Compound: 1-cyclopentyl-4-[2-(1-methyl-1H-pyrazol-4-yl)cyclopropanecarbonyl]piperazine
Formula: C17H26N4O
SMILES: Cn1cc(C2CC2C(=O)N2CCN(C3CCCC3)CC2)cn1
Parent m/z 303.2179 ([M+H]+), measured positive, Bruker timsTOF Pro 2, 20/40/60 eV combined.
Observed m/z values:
- Tall: 121.0766 149.0714 155.1548 303.2187
- Medium: 80.0497 87.0919 93.0449 93.0575 94.0655 104.0498 105.0455 106.0526 108.0448 122.0606 134.0477 153.1389 260.1766
Collision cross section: 182.8
